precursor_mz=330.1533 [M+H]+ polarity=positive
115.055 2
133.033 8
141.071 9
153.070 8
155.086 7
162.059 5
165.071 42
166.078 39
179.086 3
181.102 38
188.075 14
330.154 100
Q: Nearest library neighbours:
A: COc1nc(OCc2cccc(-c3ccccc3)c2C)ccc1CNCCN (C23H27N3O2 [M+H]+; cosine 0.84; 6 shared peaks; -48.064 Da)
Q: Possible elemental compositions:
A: C19H23NO2S (+3.3 ppm), C11H22ClF2N5O2 (+9.2 ppm), C10H22F2N5O3P (+9.7 ppm); 41 CHNOPSFCl formulas within 10 ppm
Q: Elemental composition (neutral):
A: C19H23NO2S
Q: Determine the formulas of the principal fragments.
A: 188.075 C8H14NO2S+, 181.102 C14H13+, 166.078 C13H10+, 165.071 C13H9+, 155.086 C12H11+, 153.070 C12H9+, 141.071 C11H9+, 133.033 C5H9O2S+
Q: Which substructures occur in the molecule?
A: sulfone; tertiary amine; benzene ring; pyrrolidine
Q: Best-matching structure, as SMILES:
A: C(C1CCS(=O)(=O)C1)N1CCCC1c1cccc2ccccc12
Q: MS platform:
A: Bruker timsTOF Pro 2
Q: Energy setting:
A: 20/40/60 eV combined
Q: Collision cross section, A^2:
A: 173.1
